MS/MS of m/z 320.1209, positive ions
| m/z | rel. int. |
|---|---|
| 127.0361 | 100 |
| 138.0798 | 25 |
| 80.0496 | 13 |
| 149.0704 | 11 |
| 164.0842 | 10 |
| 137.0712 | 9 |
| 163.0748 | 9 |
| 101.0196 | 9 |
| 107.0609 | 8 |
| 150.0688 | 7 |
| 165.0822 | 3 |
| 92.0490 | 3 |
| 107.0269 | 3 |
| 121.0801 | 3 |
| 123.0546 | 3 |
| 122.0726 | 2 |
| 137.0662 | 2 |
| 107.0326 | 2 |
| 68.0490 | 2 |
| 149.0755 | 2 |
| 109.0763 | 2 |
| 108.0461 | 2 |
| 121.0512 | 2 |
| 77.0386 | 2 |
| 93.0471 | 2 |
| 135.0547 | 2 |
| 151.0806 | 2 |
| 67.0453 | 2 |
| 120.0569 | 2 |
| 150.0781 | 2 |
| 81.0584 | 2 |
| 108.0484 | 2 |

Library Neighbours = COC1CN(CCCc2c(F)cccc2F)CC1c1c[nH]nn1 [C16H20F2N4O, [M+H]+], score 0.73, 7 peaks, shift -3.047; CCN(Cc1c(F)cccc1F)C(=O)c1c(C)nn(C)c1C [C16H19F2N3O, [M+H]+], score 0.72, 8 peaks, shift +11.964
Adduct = [M+H]+
Candidate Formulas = C16H15F2N3O2 (+1.2 ppm), C19H17N3S (-2.2 ppm), C21H18ClN (+2.7 ppm), C14H20F2NO3P (-4.0 ppm), C9H20F3N5S2 (+7.5 ppm); 49 CHNOPSFCl formulas within 10 ppm
Formula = C16H15F2N3O2
Smiles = Fc1cccc(CC(=O)N2CCc3nn(C)c(=O)cc3C2)c1F
Instrument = Bruker timsTOF Pro 2
Collision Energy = 60 eV
Ccs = 164.5
